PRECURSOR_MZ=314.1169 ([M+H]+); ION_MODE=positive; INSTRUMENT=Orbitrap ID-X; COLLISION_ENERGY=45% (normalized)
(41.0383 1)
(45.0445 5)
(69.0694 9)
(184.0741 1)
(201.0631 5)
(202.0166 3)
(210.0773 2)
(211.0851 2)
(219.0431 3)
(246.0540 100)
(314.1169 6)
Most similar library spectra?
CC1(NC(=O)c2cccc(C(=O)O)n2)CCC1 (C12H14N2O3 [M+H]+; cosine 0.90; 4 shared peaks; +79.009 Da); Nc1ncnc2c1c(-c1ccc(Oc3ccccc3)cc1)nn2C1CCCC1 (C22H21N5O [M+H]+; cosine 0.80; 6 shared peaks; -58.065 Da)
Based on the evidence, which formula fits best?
C16H16ClN5
Propose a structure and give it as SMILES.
Clc1ccccc1-n1ncc2c(NC3CCCC3)ncnc21
